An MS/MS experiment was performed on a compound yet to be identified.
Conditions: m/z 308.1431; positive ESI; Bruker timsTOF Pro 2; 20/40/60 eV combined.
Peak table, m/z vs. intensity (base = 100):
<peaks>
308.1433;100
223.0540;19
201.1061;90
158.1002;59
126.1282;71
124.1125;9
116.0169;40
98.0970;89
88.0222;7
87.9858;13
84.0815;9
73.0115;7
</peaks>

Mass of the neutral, [M+H]+ basis: 308.1431 - 1.0073 = 307.1358 Da
Got 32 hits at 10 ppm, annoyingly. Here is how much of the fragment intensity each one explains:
C15H21N3O2S +1.2 ppm, 96%
C12H22FN3O3S -2.5 ppm, 92%
C12H25N3O2S2 -9.8 ppm, 92%
Assigned: C15H21N3O2S; ppm error +1.2; rings + double bonds 7.
Fragment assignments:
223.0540 C10H11N2O2S+, loss of piperidine (C5H11N)
158.1002 C8H16NS+, loss of C7H6N2O2
126.1282 C8H16N+, loss of C7H6N2O2S
124.1125 C8H14N+, loss of C7H8N2O2S
98.0970 C6H12N+, loss of C9H10N2O2S
88.0222 C3H6NS+, loss of C12H16N2O2
84.0815 C5H10N+, loss of C10H12N2O2S; tetrahydropyridinium (piperidine type)
73.0115 C3H5S+, loss of C12H17N3O2
Substructure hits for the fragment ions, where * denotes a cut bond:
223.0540 *CCCSc1nnc(-c2ccoc2C)o1
158.1002 *SCCCN1CCCCC1
126.1282 *CCCN1CCCCC1
124.1125 *CCCN1CCCCC1
Formula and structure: C15H21N3O2S; c1cc(-c2nnc(SCCCN3CCCCC3)o2)c(C)o1
